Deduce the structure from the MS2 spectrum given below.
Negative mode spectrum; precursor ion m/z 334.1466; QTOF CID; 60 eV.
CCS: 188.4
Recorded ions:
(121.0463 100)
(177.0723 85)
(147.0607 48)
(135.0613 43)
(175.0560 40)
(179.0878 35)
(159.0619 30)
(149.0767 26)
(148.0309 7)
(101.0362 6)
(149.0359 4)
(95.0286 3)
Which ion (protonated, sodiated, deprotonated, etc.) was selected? [M-H]-. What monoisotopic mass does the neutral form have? 335.1533. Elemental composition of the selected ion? C18H21FNO4-. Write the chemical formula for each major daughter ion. 177.0723 C11H10FO-; 175.0560 C11H8FO-; 147.0607 C10H8F-; 135.0613 C9H8F-; 121.0463 C8H6F-. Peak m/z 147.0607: C10H8F-. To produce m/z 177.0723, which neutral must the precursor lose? C7H11NO3. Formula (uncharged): C18H22FNO4. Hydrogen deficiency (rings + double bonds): 8. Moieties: carboxylic acid, amide, benzene ring, pyrrolidine, aryl fluoride. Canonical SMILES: O=C(N1CCC(C)(C(=O)O)C1)C1(c2cccc(F)c2)CCOCC1.
